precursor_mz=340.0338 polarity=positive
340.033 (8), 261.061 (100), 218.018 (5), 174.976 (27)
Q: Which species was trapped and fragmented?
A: [M+H]+
Q: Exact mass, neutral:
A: 339.0256
Q: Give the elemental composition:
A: C11H12ClF2N3O3S
Q: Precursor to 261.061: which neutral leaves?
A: HNO2S
Q: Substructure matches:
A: amide, sulfonamide, benzene ring, piperazine, aryl fluoride, aryl chloride
Q: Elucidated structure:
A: NS(=O)(=O)N1CCN(C(=O)c2cc(F)c(Cl)cc2F)CC1
Q: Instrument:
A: Bruker timsTOF Pro 2
Q: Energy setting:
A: 20 eV
Q: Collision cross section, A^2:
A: 168.3
